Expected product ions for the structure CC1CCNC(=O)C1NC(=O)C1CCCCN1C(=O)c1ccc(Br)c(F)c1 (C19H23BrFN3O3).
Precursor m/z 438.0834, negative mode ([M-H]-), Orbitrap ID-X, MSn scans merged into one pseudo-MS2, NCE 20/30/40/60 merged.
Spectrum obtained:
41.9983 (16, CNO-), 75.0239 (17, C6H3-), 78.9186 (100, Br-), 95.0303 (36, C6H4F-), 108.0456 (9, C6H6NO-), 153.0668 (40, C7H9N2O2-), 162.0360 (4, C9H5FNO-), 172.9403 (18, C6H3BrF-), 184.0763 (12, C12H10NO-), 202.0676 (4, C12H9FNO-), 204.0828 (49, C12H11FNO-), 264.0014 (4, C12H11BrNO-), 264.1349 (27, C13H18N3O3-), 284.0084 (28), 327.0146 (6, C13H13BrFN2O2-), 438.0832 (29, C19H22BrFN3O3-)
